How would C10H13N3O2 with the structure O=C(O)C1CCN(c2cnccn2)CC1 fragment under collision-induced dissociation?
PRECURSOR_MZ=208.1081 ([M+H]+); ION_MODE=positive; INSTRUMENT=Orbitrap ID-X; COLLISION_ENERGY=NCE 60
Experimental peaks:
W [0-5%]: 55.054, 67.054, 80.049, 96.055, 97.008, 97.040, 124.076, 134.071
M [5-30%]: 69.045, 108.056, 128.071
S [30-100%]: 54.034, 81.045, 82.065
